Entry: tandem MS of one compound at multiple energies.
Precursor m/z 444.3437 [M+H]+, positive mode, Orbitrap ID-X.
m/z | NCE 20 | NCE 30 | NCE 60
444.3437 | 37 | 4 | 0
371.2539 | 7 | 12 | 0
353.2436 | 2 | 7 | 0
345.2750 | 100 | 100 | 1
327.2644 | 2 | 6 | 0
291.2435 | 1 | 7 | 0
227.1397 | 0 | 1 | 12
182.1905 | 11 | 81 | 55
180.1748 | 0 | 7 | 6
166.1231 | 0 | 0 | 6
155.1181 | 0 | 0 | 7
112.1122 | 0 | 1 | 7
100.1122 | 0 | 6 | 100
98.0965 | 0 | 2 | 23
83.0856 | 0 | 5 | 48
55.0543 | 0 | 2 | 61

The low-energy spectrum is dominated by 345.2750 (C18H37N2O4+), the high-energy spectrum by 100.1122 (C6H14N+).
Formula	C23H45N3O5
Smiles	CC(C)(C)NC(=O)N(CCCCCCN1CC(O)C(O)C(O)C1CO)C1CCCCC1
